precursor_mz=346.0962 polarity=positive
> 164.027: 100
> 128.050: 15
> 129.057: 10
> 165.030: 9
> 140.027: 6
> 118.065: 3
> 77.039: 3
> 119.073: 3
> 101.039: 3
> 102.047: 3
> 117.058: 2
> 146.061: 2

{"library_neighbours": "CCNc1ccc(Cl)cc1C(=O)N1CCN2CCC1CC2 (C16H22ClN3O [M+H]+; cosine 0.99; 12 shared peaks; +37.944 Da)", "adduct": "[M+H]+", "neutral_mass": "345.0880", "candidate_formulas": "C18H11F4N3 (0.0 ppm), C17H16ClN3O3 (+2.6 ppm), C15H13ClFN7 (-4.6 ppm), C15H15ClF3N3O (+9.7 ppm); 86 CHNOPSFCl formulas within 10 ppm", "formula": "C17H16ClN3O3", "fragments": "164.027 C9H7ClN+; 140.027 C7H7ClN+; 129.057 C9H7N+; 128.050 C9H6N+; 118.065 C8H8N+", "groups": "amide, lactam, aniline nitrogen, benzene ring, aryl chloride", "smiles": "CCNc1ccc(Cl)cc1C(=O)Nc1ccc2c(c1)OCC(=O)N2", "name": "5-chloro-2-(ethylamino)-N-(3-oxo-3,4-dihydro-2H-1,4-benzoxazin-7-yl)benzamide", "instrument": "Bruker timsTOF Pro 2", "collision_energy": "60 eV", "ccs": "188.3"}
